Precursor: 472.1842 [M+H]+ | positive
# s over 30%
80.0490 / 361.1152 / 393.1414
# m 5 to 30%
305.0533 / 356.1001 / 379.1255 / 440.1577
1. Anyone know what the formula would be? C25H24F3N3O3
2. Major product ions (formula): 440.1577 C24H21F3N3O2+; 393.1414 C23H19F2N2O2+; 356.1001 C19H13F3N3O+; 305.0533 C15H8F3N2O2+; 80.0490 C5H6N+
3. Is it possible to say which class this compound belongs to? Quinolines and derivatives / Phenylquinolines
4. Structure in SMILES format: COC(=O)C1=C(N)N(c2cccc(C(F)(F)F)c2)C2=C(C(=O)CC(C)(C)C2)C1c1cccnc1
5. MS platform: Orbitrap ID-X
6. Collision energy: 60% (normalized)
